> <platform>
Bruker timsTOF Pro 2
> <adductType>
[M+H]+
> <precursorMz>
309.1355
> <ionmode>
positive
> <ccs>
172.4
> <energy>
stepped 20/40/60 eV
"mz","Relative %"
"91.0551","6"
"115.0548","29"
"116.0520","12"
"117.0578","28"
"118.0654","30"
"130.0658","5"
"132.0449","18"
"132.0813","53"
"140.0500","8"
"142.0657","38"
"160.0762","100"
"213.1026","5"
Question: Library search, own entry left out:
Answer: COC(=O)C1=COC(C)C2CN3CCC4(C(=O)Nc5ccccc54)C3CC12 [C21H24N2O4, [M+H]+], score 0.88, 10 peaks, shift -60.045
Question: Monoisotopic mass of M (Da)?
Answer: 308.1273
Question: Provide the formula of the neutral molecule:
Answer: C17H16N4O2
Question: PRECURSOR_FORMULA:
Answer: C17H17N4O2+
Question: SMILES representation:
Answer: CC1Cc2ccccc2N1C(=O)c1cc(Cn2cccn2)on1
